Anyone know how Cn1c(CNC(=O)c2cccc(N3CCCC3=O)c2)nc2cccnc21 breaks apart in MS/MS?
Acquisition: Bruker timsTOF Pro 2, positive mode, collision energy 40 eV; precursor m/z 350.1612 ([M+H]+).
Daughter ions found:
# ProductMz;norm. int.;Ion
188.071;100;C11H10NO2+
160.076;61;C10H10NO+
146.072;24;C8H8N3+
132.081;4;C9H10N+
132.045;3;C8H6NO+
115.055;3;C9H7+
117.071;3;C9H9+
117.057;2;C8H7N+
Collision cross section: 188.3
